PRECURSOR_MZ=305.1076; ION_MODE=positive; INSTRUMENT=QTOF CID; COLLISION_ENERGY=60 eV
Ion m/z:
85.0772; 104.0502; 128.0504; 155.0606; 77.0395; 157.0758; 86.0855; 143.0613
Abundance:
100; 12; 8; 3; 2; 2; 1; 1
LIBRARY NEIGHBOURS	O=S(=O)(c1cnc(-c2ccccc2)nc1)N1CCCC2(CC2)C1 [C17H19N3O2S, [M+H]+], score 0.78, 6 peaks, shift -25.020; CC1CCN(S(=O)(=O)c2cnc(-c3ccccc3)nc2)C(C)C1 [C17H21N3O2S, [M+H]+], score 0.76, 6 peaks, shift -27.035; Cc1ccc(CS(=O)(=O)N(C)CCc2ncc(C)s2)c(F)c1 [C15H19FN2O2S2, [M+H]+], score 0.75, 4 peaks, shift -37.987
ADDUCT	[M+H]+
CANDIDATE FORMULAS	C9H19F3N4S2 (0.0 ppm), C12H10F2N8 (+2.2 ppm), C14H16N4O2S (+3.0 ppm), C10H16N4O7 (-5.2 ppm); 50 CHNOPSFCl formulas within 10 ppm
FORMULA	C14H16N4O2S
SMILES	O=S(=O)(c1cnc(-c2ccccc2)nc1)N1CCNCC1
